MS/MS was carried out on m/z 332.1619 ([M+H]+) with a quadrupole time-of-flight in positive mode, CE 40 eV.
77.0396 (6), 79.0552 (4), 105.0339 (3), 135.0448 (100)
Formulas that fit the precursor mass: C9H23ClFN7O3 (+3.4 ppm), C17H21N3O4 (+4.3 ppm), C14H22F5NO2 (-7.4 ppm); 43 CHNOPSFCl formulas within 10 ppm. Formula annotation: C17H21N3O4. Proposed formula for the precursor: C17H22N3O4+. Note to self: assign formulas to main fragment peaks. 135.0448 C8H7O2+, 79.0552 C6H7+, 77.0396 C6H5+. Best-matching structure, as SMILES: Cc1noc(CC2(O)CCCN(Cc3cccc4c3OCO4)C2)n1. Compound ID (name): 1-[(1,3-dioxaindan-4-yl)methyl]-3-[(3-methyl-1,2,4-oxadiazol-5-yl)methyl]piperidin-3-ol.
